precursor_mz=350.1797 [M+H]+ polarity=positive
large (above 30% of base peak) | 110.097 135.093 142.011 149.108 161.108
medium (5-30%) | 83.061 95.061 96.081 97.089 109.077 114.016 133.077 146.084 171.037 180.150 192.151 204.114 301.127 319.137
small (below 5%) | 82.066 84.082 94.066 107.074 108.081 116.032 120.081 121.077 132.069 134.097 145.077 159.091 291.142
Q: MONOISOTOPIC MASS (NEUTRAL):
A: 349.1714
Q: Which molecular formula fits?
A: C17H21F2N5O
Q: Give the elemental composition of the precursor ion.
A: C17H22F2N5O+
Q: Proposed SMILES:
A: CN1CCCC(CNC(=O)c2ncc(F)cc2F)C1c1ccnn1C
Q: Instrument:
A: Bruker timsTOF Pro 2
Q: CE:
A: 40 eV
Q: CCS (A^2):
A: 180.5
